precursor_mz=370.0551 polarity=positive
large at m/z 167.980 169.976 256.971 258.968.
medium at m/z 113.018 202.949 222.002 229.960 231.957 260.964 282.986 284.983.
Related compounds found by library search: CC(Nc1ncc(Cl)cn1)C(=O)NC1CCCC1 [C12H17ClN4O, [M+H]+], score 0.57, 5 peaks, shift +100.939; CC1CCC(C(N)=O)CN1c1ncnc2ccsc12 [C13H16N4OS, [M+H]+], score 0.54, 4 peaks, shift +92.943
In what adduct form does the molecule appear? [M+H]+
Neutral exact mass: 369.0469
Which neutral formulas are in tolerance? C16H17Cl2N3OS (+2.4 ppm), C13H13Cl2N7O2 (-8.0 ppm), C13H11N3O10 (+9.2 ppm); 151 CHNOPSFCl formulas within 10 ppm
Q: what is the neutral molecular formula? C16H17Cl2N3OS
Identify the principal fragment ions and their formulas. 282.986 C12H9Cl2N2S+; 256.971 C10H7Cl2N2S+; 229.960 C9H6Cl2NS+
What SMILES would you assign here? CNC(=O)C1CCN(c2nc(-c3cccc(Cl)c3Cl)cs2)CC1
Instrument: Bruker timsTOF Pro 2
Energy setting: 60 eV
Collision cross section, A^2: 184.5
